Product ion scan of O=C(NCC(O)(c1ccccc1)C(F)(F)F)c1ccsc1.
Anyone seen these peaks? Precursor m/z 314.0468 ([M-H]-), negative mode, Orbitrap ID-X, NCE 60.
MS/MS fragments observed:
[41.9980, 51%] "CNO-"|[56.9799, 5%]|[58.9955, 3%]|[68.9952, 48%] "CF3-"|[82.9955, 100%]|[96.0033, 4%]|[110.0064, 21%]|[110.9904, 2%] "C5H3OS-"|[111.0142, 3%]|[132.0448, 14%] "C8H6NO-"|[138.0012, 9%] "C6H4NOS-"|[139.0090, 96%] "C6H5NOS-"|[160.0396, 39%] "C9H6NO2-"|[165.9961, 3%] "C7H4NO2S-"|[189.0370, 3%]|[200.0167, 2%]|[210.0552, 5%]|[211.0629, 6%]|[215.0397, 2%]|[226.0322, 7%] "C13H8NOS-"
